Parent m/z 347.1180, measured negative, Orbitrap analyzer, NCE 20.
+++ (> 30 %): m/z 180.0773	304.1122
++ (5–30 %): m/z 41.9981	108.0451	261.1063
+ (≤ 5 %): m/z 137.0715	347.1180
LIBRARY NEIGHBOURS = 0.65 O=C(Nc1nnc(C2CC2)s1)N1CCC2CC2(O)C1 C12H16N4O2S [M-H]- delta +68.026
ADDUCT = [M-H]-
CANDIDATE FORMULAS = C13H24ClF3N2OS (+0.8 ppm), C19H16F4N2 (+0.9 ppm), C16H20N4O3S (-1.0 ppm), C13H18F2N4O5 (+2.2 ppm); 42 CHNOPSFCl formulas within 5 ppm
FORMULA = C16H20N4O3S
SMILES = c1(=O)[nH]c(=O)n(C2CC2)cc1CNC(=O)NC(C)Cc1ccsc1
